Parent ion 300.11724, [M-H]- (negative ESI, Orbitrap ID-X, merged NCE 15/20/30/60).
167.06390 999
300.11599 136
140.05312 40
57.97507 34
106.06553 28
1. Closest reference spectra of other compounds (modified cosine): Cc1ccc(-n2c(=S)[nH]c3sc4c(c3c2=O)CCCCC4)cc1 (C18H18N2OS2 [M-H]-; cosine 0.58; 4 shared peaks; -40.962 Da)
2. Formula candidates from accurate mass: C16H19N3OS (-1.2 ppm), C10H22Cl2FN5 (+2.9 ppm), C11H22F2NO4P (-3.1 ppm); 14 CHNOPSFCl formulas within 5 ppm
3. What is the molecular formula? C16H19N3OS
4. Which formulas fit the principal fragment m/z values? 167.06390 C8H11N2S-, 140.05312 C7H10NS-
5. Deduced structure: Cc1ccc(NC(=O)Nc2nc3c(s2)CC(C)CC3)cc1
